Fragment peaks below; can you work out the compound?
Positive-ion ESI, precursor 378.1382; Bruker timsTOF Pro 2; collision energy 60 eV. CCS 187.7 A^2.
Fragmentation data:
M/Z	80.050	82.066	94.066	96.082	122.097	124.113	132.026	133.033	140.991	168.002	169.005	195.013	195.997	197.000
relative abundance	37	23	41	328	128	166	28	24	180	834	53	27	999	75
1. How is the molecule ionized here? [M+H]+
2. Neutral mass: 377.1306
3. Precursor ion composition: C19H22ClFN3O2+
4. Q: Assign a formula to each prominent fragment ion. 195.997 C9H4ClFNO+, 168.002 C8H4ClFN+, 124.113 C8H14N+, 96.082 C6H10N+, 94.066 C6H8N+
5. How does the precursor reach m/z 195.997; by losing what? C10H18N2O
6. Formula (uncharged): C19H21ClFN3O2
7. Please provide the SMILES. N12CCCCC1C(NC(=O)c1c(-c3c(F)cccc3Cl)noc1C)CC2
8. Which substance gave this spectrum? 3-(2-chloro-6-fluorophenyl)-5-methyl-N-(octahydroindolizin-1-yl)-1,2-oxazole-4-carboxamide
